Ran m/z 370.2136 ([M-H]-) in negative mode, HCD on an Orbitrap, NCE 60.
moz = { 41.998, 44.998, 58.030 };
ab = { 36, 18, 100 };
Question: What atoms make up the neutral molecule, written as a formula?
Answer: C21H29N3O3
Question: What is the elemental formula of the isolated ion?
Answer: C21H28N3O3-
Question: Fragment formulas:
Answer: 58.030 C2H4NO-; 41.998 CNO-
Question: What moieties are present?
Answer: amide; secondary amine; benzene ring; piperidine
Question: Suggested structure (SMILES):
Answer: O1C2(CNC(C)=O)CC(C(=O)NCCc3ccccc3)(C2)C12CCNCC2
